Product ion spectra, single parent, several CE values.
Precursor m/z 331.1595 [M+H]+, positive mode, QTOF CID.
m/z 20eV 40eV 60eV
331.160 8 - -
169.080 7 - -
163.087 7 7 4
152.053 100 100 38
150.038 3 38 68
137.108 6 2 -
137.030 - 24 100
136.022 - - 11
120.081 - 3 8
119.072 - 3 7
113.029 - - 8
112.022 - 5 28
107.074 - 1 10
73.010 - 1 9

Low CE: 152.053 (C8H10NS+) most intense. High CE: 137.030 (C7H7NS+) most intense.
- From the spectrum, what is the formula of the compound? C17H22N4OS
- Resolved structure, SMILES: Cc1ccc(CCNC(=O)NC(c2ncc(C)s2)C2CC2)cn1
- Give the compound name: 3-[cyclopropyl(5-methyl-1,3-thiazol-2-yl)methyl]-1-[2-(6-methylpyridin-3-yl)ethyl]urea
